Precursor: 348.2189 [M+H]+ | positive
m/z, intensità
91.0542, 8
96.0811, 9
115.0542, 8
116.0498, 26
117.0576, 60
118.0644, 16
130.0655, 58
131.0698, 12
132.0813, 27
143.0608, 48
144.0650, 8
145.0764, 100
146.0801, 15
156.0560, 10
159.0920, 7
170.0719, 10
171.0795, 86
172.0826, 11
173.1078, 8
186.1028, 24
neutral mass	347.2110
formula	C21H25N5
groups	tertiary amine, benzene ring, pyridine, pyrrolidine, pyrimidine
smiles	Cc1cccc2c(N(C)CC3CCN(C)C3c3cccnc3)ncnc12
instrument	Bruker timsTOF Pro 2
collision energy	60 eV
ccs	179.2
